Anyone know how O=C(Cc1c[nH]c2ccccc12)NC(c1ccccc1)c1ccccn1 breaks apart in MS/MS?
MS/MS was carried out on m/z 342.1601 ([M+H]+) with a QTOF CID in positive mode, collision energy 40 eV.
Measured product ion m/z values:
130.065[15%] [C9H8N+]
167.073[15%] [C12H9N+]
168.081[100%] [C12H10N+]
